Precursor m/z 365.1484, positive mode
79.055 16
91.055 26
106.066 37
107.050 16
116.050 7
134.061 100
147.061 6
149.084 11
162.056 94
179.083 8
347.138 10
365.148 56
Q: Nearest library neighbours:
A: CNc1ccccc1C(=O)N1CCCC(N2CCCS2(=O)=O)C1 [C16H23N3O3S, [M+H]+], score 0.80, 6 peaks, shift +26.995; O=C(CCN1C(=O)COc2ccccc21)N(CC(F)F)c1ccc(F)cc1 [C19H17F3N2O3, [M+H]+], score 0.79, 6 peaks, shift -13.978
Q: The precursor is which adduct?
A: [M+H]+
Q: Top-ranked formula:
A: C19H19F3N2O2
Q: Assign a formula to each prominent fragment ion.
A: 347.138 C19H18F3N2O+; 179.083 C9H11N2O2+; 162.056 C9H8NO2+
Q: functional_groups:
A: amide; benzene ring; pyridine; trifluoromethyl
Q: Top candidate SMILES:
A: O=C(NC(CCc1ccccc1)C(F)(F)F)c1cc(C2CC2)[nH]c(=O)c1
Q: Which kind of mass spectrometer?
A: Bruker timsTOF Pro 2
Q: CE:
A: 40 eV
Q: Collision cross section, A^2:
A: 181.7
